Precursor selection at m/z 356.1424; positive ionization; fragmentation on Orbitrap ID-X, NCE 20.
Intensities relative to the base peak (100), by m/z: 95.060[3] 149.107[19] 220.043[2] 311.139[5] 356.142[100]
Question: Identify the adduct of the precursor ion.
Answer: [M+H]+
Question: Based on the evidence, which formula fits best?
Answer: C19H21N3O2S
Question: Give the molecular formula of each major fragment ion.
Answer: 149.107 C9H13N2+
Question: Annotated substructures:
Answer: sulfonamide, benzene ring, piperidine, pyrazole
Question: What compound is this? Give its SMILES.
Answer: c1ccc2ccccc2c1S(=O)(=O)N1CCCC(c2cnn(C)c2)C1
